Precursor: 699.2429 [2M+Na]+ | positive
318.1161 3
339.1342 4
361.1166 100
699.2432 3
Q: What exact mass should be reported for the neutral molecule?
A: 338.1267
Q: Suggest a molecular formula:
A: C19H18N2O4
Q: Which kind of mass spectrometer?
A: Bruker timsTOF Pro 2
Q: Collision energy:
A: 20 eV
Q: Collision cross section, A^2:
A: 245.1
